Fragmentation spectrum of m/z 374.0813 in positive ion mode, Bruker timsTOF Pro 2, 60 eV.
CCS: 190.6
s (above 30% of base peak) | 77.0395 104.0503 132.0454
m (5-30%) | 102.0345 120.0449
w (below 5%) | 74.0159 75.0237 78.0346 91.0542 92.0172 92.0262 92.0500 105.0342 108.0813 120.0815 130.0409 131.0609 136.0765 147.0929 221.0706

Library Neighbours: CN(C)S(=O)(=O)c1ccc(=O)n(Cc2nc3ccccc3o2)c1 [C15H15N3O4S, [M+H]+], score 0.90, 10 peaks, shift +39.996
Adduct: [M+H]+
Candidate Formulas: C9H15Cl2F2N9O (-1.2 ppm), C17H15N3O5S (+2.1 ppm), C11H21Cl2F4N3S (-7.8 ppm), C20H9F2N5O (-9.4 ppm); 143 CHNOPSFCl formulas within 10 ppm
Formula: C17H15N3O5S
Fragments: 132.0454 C8H6NO+, 120.0449 C7H6NO+, 104.0503 C7H6N+, 102.0345 C7H4N+, 77.0395 C6H5+
Smiles: CN(C)S(=O)(=O)c1ccc2c(c1)oc(=O)n2Cc1nc2ccccc2o1
